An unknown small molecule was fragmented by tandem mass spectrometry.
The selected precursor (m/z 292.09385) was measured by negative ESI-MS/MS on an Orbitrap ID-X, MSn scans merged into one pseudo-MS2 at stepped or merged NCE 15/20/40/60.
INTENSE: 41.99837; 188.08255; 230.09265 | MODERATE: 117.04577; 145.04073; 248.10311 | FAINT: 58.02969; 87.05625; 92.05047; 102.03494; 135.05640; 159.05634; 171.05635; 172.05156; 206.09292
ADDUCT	[M-H]-
FORMULA	C13H15N3O5
NAME	3-[[1-(2-carbamoylanilino)-1-oxopropan-2-yl]amino]-3-oxopropanoic acid
SMILES	CC(NC(=O)CC(=O)O)C(=O)Nc1ccccc1C(N)=O
